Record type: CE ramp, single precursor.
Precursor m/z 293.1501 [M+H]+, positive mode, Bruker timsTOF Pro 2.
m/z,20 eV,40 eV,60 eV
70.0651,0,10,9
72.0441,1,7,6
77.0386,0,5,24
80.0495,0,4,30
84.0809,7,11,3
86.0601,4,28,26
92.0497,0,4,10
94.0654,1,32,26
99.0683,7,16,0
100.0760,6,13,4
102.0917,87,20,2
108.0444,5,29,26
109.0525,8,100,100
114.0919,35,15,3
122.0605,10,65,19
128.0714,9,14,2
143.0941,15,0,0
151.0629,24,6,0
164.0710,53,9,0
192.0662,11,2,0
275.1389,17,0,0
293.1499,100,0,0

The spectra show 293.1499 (C15H21N2O4+) as the strongest signal at low energy, with 109.0525 (C6H7NO+) taking its place at high energy.
Question: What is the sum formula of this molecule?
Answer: C15H20N2O4
Question: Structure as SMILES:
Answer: CC(=O)Nc1ccc(OCC(=O)N2CCOC(C)C2)cc1
